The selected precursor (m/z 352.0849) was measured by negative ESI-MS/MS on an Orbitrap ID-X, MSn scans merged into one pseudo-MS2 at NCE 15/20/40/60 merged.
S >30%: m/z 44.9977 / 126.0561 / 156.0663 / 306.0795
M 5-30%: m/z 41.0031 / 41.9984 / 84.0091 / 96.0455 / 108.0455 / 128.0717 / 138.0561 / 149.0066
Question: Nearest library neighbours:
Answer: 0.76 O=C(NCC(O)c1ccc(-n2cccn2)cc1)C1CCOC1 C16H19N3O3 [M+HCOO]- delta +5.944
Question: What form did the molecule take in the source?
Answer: [M+HCOO]-
Question: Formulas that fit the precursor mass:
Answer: C6H16F3N7S2 (+2.0 ppm), C15H17NO4S (-3.7 ppm), C12H19Cl2N3O2 (+4.1 ppm), C13H16F3NO2S (+4.3 ppm); 25 CHNOPSFCl formulas within 5 ppm
Question: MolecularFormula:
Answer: C15H17NO4S
Question: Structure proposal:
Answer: O=C(NCC(O)c1ccc(-c2cccs2)o1)C1CCOC1
